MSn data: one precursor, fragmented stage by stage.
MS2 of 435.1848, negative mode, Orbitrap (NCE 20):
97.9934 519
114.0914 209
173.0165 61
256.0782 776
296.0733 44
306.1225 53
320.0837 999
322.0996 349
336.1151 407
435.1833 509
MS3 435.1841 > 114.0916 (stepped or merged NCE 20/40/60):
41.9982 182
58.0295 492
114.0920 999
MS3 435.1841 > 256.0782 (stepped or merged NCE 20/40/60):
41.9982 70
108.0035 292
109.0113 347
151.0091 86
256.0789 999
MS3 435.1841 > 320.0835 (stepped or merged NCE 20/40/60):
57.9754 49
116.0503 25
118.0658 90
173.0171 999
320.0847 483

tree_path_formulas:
C24H27N4O2S- -(C18H15N3OS)-> C6H12NO-
ADDUCT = [M-H]-
FORMULA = C24H28N4O2S
SMILES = Cc1ccc(CNC(=O)c2ccc(-n3ccnc3SCC(=O)NC(C)(C)C)cc2)cc1
